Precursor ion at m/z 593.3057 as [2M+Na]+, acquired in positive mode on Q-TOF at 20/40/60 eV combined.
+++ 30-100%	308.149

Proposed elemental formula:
C15H19N5O
Precursor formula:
C30H38N10NaO2+
Annotate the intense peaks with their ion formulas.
308.149 C15H19N5NaO+
